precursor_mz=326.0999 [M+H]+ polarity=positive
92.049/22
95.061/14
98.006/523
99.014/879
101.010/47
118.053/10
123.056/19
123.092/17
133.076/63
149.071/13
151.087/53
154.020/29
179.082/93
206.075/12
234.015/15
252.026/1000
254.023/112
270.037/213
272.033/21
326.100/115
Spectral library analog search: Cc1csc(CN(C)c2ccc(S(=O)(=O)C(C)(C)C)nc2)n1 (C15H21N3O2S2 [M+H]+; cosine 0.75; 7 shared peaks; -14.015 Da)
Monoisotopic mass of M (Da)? 325.0919
Formulas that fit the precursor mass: C14H16F5NS (+0.8 ppm), C14H19N3O2S2 (+2.3 ppm), C9H19F3NO6P (+7.4 ppm), C9H17FN5O5P (-7.7 ppm); 62 CHNOPSFCl formulas within 10 ppm
Determine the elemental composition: C14H19N3O2S2
Annotated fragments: 270.037 C10H12N3O2S2+, 252.026 C10H10N3OS2+, 99.014 C4H5NS+, 98.006 C4H4NS+
Sum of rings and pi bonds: 7
Groups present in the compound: sulfone, pyridine, thiazole
Give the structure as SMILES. C(c1nccs1)N(C)c1ccc(S(=O)(=O)C(C)(C)C)nc1
Name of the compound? N-methyl-6-(2-methylpropane-2-sulfonyl)-N-[(1,3-thiazol-2-yl)methyl]pyridin-3-amine
MS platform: Bruker timsTOF Pro 2
Energy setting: stepped 20/40/60 eV
CCS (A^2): 175.1
